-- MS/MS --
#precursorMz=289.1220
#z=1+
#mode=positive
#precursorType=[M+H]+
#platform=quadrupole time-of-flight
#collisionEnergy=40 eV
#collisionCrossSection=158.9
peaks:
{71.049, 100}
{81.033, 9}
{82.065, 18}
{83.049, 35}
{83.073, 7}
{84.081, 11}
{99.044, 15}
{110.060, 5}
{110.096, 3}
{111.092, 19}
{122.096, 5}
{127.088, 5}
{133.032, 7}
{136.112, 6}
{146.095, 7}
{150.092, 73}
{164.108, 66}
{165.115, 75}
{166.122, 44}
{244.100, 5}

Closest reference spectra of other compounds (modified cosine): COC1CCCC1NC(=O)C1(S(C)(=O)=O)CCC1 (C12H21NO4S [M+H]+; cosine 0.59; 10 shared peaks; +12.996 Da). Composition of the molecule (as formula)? C12H20N2O4S. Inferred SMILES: O=C(N)C1(C)CCN(C(=O)C2(S(C)(=O)=O)CCC2)C1.
